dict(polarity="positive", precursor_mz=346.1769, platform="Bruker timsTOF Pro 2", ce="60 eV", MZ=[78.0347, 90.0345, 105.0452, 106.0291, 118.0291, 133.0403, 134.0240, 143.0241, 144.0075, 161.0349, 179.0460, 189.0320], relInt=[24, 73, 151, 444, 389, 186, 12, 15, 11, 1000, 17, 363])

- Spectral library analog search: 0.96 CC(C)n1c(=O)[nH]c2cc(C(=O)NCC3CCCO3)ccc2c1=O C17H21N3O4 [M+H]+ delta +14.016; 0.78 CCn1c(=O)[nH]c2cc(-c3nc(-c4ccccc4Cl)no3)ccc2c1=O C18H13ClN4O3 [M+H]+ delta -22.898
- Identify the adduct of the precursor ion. [M+H]+
- What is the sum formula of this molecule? C18H23N3O4
- Precursor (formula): C18H24N3O4+
- Annotation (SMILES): CCC1CN(C(=O)c2ccc3c(=O)n(C(C)C)c(=O)[nH]c3c2)CCO1
